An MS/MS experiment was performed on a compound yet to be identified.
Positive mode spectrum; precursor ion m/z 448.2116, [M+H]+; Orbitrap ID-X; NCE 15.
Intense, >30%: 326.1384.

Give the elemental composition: C27H29NO5
Predicted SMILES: C1C(=O)C2=C(CC1c1ccc(OC)cc1)NC(C)=C(C(=O)OC)C2c1ccc(OCC)cc1
